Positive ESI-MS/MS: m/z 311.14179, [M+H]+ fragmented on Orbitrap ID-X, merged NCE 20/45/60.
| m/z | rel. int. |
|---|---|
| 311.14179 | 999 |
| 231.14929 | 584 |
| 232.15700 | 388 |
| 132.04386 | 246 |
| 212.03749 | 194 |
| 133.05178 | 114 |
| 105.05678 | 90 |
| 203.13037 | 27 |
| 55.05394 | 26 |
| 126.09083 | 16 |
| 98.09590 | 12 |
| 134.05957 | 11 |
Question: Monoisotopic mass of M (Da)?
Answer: 310.1351
Question: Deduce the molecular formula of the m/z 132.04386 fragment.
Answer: C8H6NO+
Question: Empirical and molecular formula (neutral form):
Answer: C15H22N2O3S
Question: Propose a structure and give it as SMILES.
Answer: CN(c1ccc(C(=O)N2CCCCCC2)cc1)S(C)(=O)=O
